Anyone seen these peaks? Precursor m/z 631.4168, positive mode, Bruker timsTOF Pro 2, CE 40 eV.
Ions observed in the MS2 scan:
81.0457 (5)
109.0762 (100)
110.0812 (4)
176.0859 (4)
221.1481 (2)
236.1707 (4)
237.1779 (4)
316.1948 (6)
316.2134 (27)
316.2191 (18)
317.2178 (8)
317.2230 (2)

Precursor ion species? [2M+H]+. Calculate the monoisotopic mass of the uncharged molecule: 315.2059. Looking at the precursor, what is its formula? C34H51N10O2+. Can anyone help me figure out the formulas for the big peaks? 316.2134 C17H26N5O+; 109.0762 C6H9N2+; 81.0457 C4H5N2+. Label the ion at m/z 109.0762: C6H9N2+. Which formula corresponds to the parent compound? C17H25N5O. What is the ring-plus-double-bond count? 8. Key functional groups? secondary amine, pyrazole. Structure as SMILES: Cc1c(CNC2CCOC2c2cnn(CC3CC3)c2)cnn1C.
